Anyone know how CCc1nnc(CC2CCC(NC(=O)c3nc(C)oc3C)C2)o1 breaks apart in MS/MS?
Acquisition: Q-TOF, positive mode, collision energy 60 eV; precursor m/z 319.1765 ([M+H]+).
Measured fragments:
77.0390	4	C6H5+
79.0545	7	C6H7+
81.0697	6	C6H9+
82.0291	59	C4H4NO+
96.0441	6	C5H6NO+
113.0719	18	C5H9N2O+
124.0396	100	C6H6NO2+
161.1331	4
CCS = 177.0
